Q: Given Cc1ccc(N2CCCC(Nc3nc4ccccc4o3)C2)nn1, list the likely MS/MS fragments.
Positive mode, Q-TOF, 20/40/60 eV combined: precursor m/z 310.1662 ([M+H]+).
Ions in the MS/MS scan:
80.0495|2% C5H6N+, 93.0450|4% C5H5N2+, 95.0606|5% C5H7N2+, 106.0526|2% C6H6N2+, 107.0605|4% C6H7N2+, 110.0717|3% C5H8N3+, 121.0766|3% C7H9N2+, 122.0719|29% C6H8N3+, 134.0720|14% C7H8N3+, 147.0795|3%, 148.0876|33% C8H10N3+, 176.1190|100% C10H14N3+, 310.1669|83% C17H20N5O+
